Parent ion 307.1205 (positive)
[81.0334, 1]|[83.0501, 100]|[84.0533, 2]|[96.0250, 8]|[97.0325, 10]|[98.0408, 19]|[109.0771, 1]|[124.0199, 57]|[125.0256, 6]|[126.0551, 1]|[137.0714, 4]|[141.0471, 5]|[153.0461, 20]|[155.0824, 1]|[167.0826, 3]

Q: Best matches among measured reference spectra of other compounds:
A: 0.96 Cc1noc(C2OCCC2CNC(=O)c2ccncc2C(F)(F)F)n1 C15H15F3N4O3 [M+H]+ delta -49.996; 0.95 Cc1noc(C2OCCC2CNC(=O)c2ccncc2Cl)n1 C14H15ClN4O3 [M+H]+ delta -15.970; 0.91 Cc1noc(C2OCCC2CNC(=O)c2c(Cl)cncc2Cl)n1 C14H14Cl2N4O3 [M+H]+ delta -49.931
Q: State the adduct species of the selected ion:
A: [M+H]+
Q: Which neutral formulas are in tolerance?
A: C15H19N2O3P (-0.3 ppm), C14H15FN4O3 (+1.3 ppm), C12H20FN2O4P (-4.1 ppm), C12H15ClN8 (+7.9 ppm), C22H14N2 (-8.1 ppm); 45 CHNOPSFCl formulas within 10 ppm
Q: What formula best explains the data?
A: C14H15FN4O3
Q: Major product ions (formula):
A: 153.0461 C7H6FN2O+, 124.0199 C6H3FNO+, 98.0408 C5H5FN+, 97.0325 C5H4FN+, 83.0501 C5H7O+
Q: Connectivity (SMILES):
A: c1(C)noc(C2OCCC2CNC(=O)c2ccncc2F)n1
Q: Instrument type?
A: Bruker timsTOF Pro 2
Q: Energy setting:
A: 40 eV
Q: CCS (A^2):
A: 168.8
